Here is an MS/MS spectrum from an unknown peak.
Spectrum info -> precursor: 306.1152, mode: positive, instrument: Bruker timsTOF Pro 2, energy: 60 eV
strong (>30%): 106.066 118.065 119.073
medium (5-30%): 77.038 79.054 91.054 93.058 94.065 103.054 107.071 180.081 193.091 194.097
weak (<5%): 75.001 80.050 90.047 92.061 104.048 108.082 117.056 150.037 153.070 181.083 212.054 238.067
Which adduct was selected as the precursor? [M+H]+
Which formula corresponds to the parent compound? C16H19NO3S
Structure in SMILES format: CCc1cccc(S(=O)(=O)Nc2cccc(CCO)c2)c1
